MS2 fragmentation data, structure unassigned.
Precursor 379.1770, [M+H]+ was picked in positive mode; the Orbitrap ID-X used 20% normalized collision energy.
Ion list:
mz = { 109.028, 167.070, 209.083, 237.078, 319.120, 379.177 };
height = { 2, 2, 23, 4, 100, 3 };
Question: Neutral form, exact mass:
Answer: 378.1703
Question: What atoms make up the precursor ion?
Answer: C18H24FN4O4+
Question: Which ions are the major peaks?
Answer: 319.120 C15H16FN4O3+; 237.078 C10H10FN4O2+; 209.083 C9H10FN4O+
Question: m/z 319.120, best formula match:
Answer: C15H16FN4O3+
Question: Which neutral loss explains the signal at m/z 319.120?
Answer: C3H8O
Question: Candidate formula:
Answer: C18H23FN4O4
Question: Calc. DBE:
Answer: 9
Question: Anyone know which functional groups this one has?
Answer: amide; piperazine; furan; pyrimidine; aryl fluoride
Question: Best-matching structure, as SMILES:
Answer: C1CN(C(=O)c2ccc(COC(C)C)o2)CCN1c1nc(C)c(F)c(=O)[nH]1
